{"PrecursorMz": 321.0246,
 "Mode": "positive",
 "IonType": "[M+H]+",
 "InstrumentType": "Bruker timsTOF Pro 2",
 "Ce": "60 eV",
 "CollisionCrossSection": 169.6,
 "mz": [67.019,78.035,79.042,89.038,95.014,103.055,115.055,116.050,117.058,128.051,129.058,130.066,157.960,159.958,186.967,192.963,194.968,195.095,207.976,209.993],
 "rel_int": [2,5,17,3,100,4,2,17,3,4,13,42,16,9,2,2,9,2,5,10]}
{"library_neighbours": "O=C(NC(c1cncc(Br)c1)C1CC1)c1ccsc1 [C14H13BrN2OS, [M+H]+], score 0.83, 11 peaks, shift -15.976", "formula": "C14H13BrN2O2", "precursor_ion": "C14H14BrN2O2+", "fragments": "209.993 C9H9BrN+, 194.968 C8H6BrN+, 157.960 C5H5BrN+, 130.066 C9H8N+, 129.058 C9H7N+, 116.050 C8H6N+, 95.014 C5H3O2+, 79.042 C5H5N+", "smiles": "c1cocc1C(=O)NC(c1cncc(Br)c1)C1CC1"}
